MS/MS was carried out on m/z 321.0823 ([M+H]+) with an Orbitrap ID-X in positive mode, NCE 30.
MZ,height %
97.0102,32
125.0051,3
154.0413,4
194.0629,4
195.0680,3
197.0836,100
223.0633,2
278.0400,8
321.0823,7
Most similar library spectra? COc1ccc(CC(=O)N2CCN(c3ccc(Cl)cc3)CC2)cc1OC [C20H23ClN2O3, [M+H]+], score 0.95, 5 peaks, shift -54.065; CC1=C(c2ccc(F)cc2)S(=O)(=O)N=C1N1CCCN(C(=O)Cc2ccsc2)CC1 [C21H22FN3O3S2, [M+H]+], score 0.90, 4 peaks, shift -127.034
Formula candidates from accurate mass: C16H17ClN2OS (0.0 ppm), C9H8F4N8O (-2.2 ppm), C11H17ClF4N2S (+4.1 ppm), C18H18Cl2O (+4.9 ppm); 35 CHNOPSFCl formulas within 5 ppm
From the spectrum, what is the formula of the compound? C16H17ClN2OS
Which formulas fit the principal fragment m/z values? 278.0400 C14H13ClNOS+; 197.0836 C10H14ClN2+; 97.0102 C5H5S+
Which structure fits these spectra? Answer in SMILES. O=C(Cc1cccs1)N1CCN(c2cccc(Cl)c2)CC1
